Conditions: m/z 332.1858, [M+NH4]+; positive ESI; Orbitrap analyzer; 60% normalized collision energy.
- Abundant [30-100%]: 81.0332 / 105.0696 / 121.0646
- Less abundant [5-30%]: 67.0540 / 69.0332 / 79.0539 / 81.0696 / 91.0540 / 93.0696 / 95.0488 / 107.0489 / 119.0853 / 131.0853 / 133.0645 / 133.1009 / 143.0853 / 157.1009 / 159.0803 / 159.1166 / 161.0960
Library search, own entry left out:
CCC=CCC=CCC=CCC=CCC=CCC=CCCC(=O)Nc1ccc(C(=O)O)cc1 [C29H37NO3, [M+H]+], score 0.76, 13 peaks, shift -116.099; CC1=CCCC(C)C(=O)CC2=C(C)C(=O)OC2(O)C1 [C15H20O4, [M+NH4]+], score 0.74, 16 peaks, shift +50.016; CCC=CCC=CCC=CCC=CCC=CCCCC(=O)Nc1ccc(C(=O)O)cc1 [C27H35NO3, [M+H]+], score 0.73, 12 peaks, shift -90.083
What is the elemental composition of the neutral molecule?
C19H22O4
Compute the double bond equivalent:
9
